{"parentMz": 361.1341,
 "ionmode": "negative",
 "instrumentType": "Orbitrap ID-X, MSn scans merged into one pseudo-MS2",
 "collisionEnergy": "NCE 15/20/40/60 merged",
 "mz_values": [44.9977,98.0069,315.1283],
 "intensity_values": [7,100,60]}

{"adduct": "[M+HCOO]-", "neutral_mass": "316.1358", "candidate_formulas": "C16H20N4OS (+0.4 ppm), C17H26Cl2O (-0.5 ppm), C15H22ClFN2O2 (+1.6 ppm), C15H24O5S (+4.6 ppm), C13H18F6N2 (-4.8 ppm); 22 CHNOPSFCl formulas within 5 ppm", "formula": "C16H20N4OS", "rdbe": "9", "smiles": "O=C(NCC1CCN(c2ccccn2)CC1)Nc1cccs1"}
